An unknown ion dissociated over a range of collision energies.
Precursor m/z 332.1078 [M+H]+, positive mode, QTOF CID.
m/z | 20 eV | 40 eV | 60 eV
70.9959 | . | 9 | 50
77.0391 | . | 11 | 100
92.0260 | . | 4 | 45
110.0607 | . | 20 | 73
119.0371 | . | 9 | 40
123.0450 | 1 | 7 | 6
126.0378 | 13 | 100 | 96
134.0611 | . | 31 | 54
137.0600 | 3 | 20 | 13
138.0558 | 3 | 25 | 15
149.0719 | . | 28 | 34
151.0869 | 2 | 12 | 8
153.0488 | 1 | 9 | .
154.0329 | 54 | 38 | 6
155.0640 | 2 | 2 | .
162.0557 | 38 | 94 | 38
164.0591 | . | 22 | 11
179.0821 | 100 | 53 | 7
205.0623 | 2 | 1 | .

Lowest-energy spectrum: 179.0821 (C9H11N2O2+) on top. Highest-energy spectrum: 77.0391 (C6H5+) on top.
{"fragments": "179.0821 C9H11N2O2+, 164.0591 C8H8N2O2+, 149.0719 C8H9N2O+, 137.0600 C8H9O2+, 126.0378 C6H8NS+, 77.0391 C6H5+", "formula": "C16H17N3O3S", "smiles": "CCc1nc(Cc2nc(COc3ccc(OC)cc3)no2)cs1"}
